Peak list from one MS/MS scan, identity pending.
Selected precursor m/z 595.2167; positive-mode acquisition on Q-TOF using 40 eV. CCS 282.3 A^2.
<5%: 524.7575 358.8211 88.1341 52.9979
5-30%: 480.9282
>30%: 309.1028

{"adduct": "[2M+Na]+", "formula": "C16H18N2OS", "smiles": "CN1C(=O)Cc2cc(-c3csc(C(C)(C)C)n3)ccc21"}
